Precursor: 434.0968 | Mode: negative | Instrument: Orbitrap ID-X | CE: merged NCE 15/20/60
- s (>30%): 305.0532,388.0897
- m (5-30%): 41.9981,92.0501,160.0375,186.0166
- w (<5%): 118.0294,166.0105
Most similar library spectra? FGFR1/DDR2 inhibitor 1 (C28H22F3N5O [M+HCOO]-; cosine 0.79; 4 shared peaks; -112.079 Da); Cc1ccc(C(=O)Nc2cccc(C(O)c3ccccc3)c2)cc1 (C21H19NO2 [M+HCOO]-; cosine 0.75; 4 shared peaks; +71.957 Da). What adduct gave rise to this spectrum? [M+HCOO]-. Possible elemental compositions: C19H14F3N3O3 (-0.3 ppm), C16H18ClF6NO (+1.2 ppm), C15H24N3O3PS2 (-2.8 ppm); 74 CHNOPSFCl formulas within 5 ppm. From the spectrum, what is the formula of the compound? C19H14F3N3O3. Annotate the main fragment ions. 388.0897 C19H13F3N3O3-; 92.0501 C6H6N-; 41.9981 CNO-. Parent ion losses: CH2O2 (formic acid from the adduct) to 388.0897. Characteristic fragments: 41.9981 = cyanate. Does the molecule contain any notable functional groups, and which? amide; benzene ring; trifluoromethyl. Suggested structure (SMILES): Cc1cc(C(=O)Nc2cccc(C(=O)Nc3cccc(C(F)(F)F)c3)c2)on1.
